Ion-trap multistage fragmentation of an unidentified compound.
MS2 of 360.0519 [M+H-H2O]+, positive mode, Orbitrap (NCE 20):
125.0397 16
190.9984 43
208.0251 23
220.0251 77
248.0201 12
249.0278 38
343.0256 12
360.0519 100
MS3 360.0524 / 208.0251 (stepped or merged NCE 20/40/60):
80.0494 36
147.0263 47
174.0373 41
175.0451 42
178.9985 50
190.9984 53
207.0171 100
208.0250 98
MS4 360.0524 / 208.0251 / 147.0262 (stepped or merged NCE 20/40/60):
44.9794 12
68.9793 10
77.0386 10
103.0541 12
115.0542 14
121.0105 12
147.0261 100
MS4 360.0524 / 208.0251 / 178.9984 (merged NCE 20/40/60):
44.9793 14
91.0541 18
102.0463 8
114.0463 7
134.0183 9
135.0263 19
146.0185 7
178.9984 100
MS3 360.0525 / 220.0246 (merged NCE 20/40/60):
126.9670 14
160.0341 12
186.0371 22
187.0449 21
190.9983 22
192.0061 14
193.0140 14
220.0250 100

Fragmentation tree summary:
C18H15FNO2S2+, minus C8H5FO2 gives C10H10NS2+, minus CH3NS gives C9H7S+
C18H15FNO2S2+, minus C8H5FO2 gives C10H10NS2+, minus CH3N gives C9H7S2+
C18H15FNO2S2+, minus C7H5FO2 gives C11H10NS2+
- Give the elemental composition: C18H16FNO3S2
- Molecular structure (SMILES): O=C(COc1ccccc1F)NCC(O)c1ccc(-c2cccs2)s1
